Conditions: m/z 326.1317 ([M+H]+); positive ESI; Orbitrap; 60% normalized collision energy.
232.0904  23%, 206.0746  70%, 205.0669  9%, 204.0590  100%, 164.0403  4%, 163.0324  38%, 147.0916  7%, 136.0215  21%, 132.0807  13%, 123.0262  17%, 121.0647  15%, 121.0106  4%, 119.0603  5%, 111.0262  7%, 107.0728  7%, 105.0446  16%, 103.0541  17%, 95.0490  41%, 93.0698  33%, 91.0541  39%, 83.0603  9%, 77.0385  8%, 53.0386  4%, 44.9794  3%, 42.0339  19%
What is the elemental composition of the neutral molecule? C18H19N3OS
What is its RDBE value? 11
What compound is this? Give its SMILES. Cc1cccc(-n2c(C)nnc2SCCOc2ccccc2)c1
